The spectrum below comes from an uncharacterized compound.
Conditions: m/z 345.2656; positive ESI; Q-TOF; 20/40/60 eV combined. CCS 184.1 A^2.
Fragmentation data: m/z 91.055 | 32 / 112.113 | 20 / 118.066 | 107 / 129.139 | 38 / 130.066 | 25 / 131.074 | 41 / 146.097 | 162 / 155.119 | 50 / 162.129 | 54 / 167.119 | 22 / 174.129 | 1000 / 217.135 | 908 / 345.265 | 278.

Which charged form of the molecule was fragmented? [M+H]+
Exact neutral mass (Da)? 344.2576
Anyone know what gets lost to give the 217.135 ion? C7H16N2
Any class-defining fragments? 91.055 = benzyl/tropylium
Formula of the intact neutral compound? C20H32N4O
Rings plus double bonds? 7
Structure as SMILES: c1cccc(CNC(=O)N2CCCC(CCN)C2)c1N1CCCCC1
